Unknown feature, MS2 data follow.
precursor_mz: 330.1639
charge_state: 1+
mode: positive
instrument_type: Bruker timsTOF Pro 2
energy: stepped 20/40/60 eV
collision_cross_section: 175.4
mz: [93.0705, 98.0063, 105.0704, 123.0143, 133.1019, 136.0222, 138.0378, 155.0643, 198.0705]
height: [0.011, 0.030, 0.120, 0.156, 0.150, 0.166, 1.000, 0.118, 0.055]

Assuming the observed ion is [M+H]+, M is 330.1639 - 1.0073 = 329.1566 Da.
Taking C18H23N3OS from the 40 candidates at 10 ppm (+1.3 ppm error, RDBE 9).
Reading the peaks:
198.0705 C8H12N3OS+, loss of C10H12
155.0643 C7H11N2S+, loss of C11H13NO
138.0378 C7H8NS+, loss of C11H16N2O
136.0222 C7H6NS+, loss of C11H18N2O
133.1019 C10H13+, loss of C8H11N3OS
123.0143 C6H5NS+, loss of C12H19N2O
What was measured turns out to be Cc1cccc(C(C)(C)NC(=O)NC(c2nccs2)C2CC2)c1, i.e. C18H23N3OS.
